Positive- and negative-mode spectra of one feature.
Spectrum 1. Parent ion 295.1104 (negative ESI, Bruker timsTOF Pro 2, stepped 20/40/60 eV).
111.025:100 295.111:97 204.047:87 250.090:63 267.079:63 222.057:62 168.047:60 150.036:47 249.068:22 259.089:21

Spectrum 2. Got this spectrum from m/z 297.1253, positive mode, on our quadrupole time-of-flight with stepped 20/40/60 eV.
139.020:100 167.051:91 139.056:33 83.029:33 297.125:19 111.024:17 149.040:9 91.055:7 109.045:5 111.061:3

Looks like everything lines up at 296.1177 from 295.1104 as [M-H]-, 296.1180 from 297.1253 as [M+H]+ neutral.
{"formula": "C14H17FN2O4", "fragments": "from the [M+H]+ precursor, 167.051 C9H8FO2+; 139.056 C8H8FO+; 139.020 C7H4FO2+; 111.024 C6H4FO+; 83.029 C5H4F+", "smiles": "CCOc1c(F)cccc1C(=O)N1CCC(O)(C(N)=O)C1"}
